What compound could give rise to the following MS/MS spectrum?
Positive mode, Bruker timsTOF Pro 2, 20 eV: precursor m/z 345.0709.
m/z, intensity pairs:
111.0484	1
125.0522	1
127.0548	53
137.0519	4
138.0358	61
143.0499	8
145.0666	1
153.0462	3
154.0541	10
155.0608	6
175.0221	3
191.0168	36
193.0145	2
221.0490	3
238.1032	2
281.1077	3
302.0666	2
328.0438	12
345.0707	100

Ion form [M+H]+; neutral M computed as 345.0709 - 1.0073 = 344.0636.
Mass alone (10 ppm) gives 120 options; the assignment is C17H13FN2O3S, error +1.5 ppm, RDBE 12.
Which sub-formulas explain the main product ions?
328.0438 C17H11FNO3S+, loss of ammonia (H3N)
153.0462 C7H6FN2O+, loss of C10H8O2S
138.0358 C7H5FNO+, loss of C10H9NO2S
137.0519 C7H6FN2+, loss of C10H8O3S
127.0548 C10H7+, loss of C7H7FN2O3S
Substructures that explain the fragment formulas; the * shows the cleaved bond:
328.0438 *C(=O)c1ccc(NS(=O)(=O)c2cccc3ccccc23)c(F)c1
153.0462 *Nc1ccc(C(N)=O)cc1F
138.0358 *c1ccc(C(N)=O)cc1F
127.0548 *c1cccc2ccccc12
Spectrum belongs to 3-fluoro-4-(naphthalene-1-sulfonamido)benzamide (C17H13FN2O3S); structure given as S(=O)(=O)(Nc1ccc(C(N)=O)cc1F)c1cccc2ccccc12.
